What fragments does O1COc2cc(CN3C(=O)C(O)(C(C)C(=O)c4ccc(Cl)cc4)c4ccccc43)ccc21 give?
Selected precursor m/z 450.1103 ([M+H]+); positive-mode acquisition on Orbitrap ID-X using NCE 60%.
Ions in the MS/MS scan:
129.0098 8
135.0437 62 C8H7O2+
138.9941 100 C7H4ClO+
139.0055 16
